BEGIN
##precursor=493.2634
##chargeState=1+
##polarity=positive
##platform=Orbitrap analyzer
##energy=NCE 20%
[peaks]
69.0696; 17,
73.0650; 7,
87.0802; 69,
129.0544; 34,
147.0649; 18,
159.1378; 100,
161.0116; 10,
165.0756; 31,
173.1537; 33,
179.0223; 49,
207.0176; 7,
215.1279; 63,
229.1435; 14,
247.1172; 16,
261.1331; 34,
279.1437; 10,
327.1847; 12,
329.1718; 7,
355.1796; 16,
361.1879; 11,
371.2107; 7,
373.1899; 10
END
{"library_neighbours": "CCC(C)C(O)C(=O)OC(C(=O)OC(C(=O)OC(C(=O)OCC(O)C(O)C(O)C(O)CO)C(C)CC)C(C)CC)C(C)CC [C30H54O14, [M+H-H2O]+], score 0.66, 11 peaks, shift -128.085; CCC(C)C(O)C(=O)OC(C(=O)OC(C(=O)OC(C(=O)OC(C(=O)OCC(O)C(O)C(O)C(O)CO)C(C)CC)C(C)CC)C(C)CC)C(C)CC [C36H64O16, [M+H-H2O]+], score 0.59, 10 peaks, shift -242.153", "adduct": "[M+H-H2O]+", "formula": "C23H42O12", "fragments": "261.1331 C12H21O6+; 215.1279 C11H19O4+; 159.1378 C9H19O2+; 129.0544 C6H9O3+; 87.0802 C5H11O+", "class": "Organic acids and derivatives > Peptidomimetics > Depsipeptides", "smiles": "CCC(C)C(O)C(=O)OC(C(=O)OC(C(=O)OCC(O)C(O)C(O)C(O)CO)C(C)CC)C(C)C"}
